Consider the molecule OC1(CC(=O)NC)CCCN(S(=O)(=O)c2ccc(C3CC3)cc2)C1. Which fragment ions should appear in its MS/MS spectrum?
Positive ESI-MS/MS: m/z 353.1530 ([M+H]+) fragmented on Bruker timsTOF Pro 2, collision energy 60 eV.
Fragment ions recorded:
115.0548 100 C9H7+
91.0549 62 C7H7+
117.0700 14 C9H9+
96.0815 8 C6H10N+
145.0768 5
89.0391 3 C7H5+
105.0706 3 C8H9+
94.0659 3 C6H8N+
79.0549 3 C6H7+
80.0503 3 C5H6N+
81.0707 2 C6H9+
